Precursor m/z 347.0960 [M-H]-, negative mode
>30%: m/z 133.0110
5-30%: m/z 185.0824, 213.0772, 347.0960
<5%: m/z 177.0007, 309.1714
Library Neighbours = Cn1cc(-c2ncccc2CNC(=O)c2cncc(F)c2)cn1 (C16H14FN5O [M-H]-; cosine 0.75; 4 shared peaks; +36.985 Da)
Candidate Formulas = C18H20O5S (+0.4 ppm), C13H18ClF5N2O (+1.4 ppm), C19H16N4OS (-3.5 ppm), C20H22Cl2O (-4.3 ppm); 52 CHNOPSFCl formulas within 5 ppm
Formula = C19H16N4OS
Smiles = Cn1cc(-c2ccc(CNC(=O)c3cc4ccccc4s3)cn2)cn1
Instrument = Orbitrap ID-X
Collision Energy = 20% (normalized)
